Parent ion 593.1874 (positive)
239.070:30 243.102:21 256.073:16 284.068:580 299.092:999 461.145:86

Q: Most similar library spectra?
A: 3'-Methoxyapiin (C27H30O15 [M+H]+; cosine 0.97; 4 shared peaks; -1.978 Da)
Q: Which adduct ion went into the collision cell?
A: [M+H]+
Q: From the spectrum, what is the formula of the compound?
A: C28H32O14
Q: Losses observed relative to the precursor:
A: C5H8O4 (an anhydropentose) to 461.145
Q: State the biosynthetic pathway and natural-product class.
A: Shikimates and Phenylpropanoids / Isoflavonoids / Isoflavones
Q: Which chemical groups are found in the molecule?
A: alcohol, methoxy, glycoside, benzene ring
Q: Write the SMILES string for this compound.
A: COc1ccc(-c2coc3c(OC)c(OC4OC(COC5OCC(O)(CO)C5O)C(O)C(O)C4O)ccc3c2=O)cc1
Q: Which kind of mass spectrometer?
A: Orbitrap ID-X
Q: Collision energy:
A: stepped or merged NCE 15/20/60
